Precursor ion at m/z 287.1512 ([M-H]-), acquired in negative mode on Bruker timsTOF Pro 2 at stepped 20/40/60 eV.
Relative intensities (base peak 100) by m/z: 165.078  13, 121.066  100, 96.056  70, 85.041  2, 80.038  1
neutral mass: 288.1586
precursor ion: C15H19N4O2-
fragments: 165.078 C7H9N4O-, 121.066 C8H9O-, 96.056 C4H6N3-
formula: C15H20N4O2
rdbe: 8
groups: urea; benzene ring; pyrazole
smiles: Cc1ccc(OCCNC(=O)NCc2cc[nH]n2)c(C)c1
name: 1-[2-(2,4-dimethylphenoxy)ethyl]-3-[(1H-pyrazol-3-yl)methyl]urea
